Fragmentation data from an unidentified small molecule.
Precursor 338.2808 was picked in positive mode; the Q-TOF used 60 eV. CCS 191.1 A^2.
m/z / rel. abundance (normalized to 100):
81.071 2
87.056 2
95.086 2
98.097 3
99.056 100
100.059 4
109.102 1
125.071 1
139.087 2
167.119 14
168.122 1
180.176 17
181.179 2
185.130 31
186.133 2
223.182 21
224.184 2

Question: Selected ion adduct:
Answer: [M+H]+
Question: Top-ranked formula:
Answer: C19H35N3O2
Question: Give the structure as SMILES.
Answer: CC1(O)CCN(C(=O)NCCN2CCC3(CCCCC3)CC2)CC1
